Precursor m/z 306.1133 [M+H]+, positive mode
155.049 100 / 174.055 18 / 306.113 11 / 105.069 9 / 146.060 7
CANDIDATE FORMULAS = C16H16FNO4 (-1.0 ppm), C11H17ClFN5O2 (+1.8 ppm), C8H18ClF2N5O3 (-2.0 ppm), C19H15NO3 (+2.7 ppm); 24 CHNOPSFCl formulas within 5 ppm
FORMULA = C19H15NO3
PRECURSOR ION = C19H16NO3+
SMILES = CC(=O)Nc1ccc(OC(=O)c2cccc3ccccc23)cc1
INSTRUMENT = Orbitrap ID-X
COLLISION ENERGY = NCE 20
